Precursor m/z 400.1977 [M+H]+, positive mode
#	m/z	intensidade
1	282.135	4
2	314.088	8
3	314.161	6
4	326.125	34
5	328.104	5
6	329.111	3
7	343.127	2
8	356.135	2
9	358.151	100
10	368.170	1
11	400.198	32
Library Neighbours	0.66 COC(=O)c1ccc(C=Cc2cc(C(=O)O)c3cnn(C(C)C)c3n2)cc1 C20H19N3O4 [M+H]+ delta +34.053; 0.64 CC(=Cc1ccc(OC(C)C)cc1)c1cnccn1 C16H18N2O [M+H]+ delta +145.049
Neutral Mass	399.1907
Candidate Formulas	C20H25N5O4 (-0.6 ppm), C19H29NO8 (+2.8 ppm), C21H21N9 (-3.9 ppm), C16H32F2N3O2PS (-4.2 ppm); 39 CHNOPSFCl formulas within 5 ppm
Formula	C20H25N5O4
Fragments	358.151 C17H20N5O4+; 329.111 C15H15N5O4+; 328.104 C15H14N5O4+; 326.125 C16H16N5O3+; 314.161 C16H20N5O2+; 314.088 C14H12N5O4+; 282.135 C15H16N5O+
Smiles	CCC1C(=O)N(C)c2cnc(Nc3ccc(C(=O)O)cc3OC)nc2N1C(C)C
Instrument	Orbitrap ID-X
Collision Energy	NCE 45
